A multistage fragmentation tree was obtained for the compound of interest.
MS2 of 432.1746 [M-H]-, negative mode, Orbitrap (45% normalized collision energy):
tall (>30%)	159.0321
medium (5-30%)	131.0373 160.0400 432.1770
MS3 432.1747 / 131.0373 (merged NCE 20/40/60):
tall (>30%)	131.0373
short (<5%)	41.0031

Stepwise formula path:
C25H26N3O2S-, minus C17H21N2OS gives C8H5NO-
{"formula": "C25H27N3O2S", "class": "Diazinanes / Piperazines", "name": "Brexpiprazole", "smiles": "O=c1ccc2ccc(OCCCCN3CCN(c4cccc5sccc45)CC3)cc2[nH]1"}
